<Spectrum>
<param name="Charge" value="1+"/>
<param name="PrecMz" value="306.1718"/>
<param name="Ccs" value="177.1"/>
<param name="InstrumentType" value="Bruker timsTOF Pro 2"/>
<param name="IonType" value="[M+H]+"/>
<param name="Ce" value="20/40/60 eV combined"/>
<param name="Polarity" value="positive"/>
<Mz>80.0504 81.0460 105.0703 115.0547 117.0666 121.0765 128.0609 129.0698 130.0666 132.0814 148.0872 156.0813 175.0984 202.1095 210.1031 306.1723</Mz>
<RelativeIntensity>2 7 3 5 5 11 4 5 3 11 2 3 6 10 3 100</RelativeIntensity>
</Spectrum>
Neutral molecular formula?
C18H19N5
Resolved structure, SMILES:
Cc1cc(C)n(-c2cncc(N3CCc4ccccc4C3)n2)n1
